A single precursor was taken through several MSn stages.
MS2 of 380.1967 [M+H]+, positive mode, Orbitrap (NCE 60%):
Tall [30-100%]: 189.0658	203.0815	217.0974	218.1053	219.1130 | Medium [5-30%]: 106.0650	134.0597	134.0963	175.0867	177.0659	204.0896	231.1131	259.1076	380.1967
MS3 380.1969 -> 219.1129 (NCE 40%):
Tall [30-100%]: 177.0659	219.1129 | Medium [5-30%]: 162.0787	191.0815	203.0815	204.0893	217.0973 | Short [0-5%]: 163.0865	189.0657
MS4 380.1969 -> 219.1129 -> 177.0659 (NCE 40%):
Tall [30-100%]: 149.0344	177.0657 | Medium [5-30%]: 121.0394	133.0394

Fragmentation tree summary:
C22H26N3O3+ -(C10H11NO)-> C12H15N2O2+ -(C3H6)-> C9H9N2O2+
Write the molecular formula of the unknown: C22H25N3O3. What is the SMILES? CCc1ccc(NC(=O)Cn2c(C(C)C)nc3cc4c(cc32)OCCO4)cc1.
